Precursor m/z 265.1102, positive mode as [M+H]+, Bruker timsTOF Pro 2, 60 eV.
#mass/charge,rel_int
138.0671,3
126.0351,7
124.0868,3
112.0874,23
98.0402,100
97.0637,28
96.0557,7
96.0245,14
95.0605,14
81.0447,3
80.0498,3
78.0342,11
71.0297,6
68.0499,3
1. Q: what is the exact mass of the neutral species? 264.1023
2. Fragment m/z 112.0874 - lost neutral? C7H4FNO2
3. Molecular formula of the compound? C12H13FN4O2
4. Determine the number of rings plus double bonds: 8
5. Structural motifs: amide, pyridine, pyrazole, aryl fluoride
6. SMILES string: Cc1cc(NC(=O)Cn2cc(F)ccc2=O)n(C)n1
